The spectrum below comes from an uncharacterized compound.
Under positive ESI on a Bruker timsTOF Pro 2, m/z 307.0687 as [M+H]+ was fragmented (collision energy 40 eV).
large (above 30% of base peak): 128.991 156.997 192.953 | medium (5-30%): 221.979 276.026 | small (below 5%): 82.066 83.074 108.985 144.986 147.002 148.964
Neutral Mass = 306.0605
Precursor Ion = C12H17ClFN2O2S+
Fragments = 276.026 C11H12ClFNO2S+; 221.979 C7H6ClFNO2S+; 192.953 C6H3ClFO2S+; 128.991 C6H3ClF+; 83.074 C5H9N+
Neutral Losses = CH5N (methylamine) to 276.026
Formula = C12H16ClFN2O2S
Rdbe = 5
Groups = secondary amine, sulfonamide, benzene ring, piperidine, aryl fluoride, aryl chloride
Smiles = CNC1CCCN(S(=O)(=O)c2ccc(F)c(Cl)c2)C1
Name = 1-(3-chloro-4-fluorobenzenesulfonyl)-N-methylpiperidin-3-amine
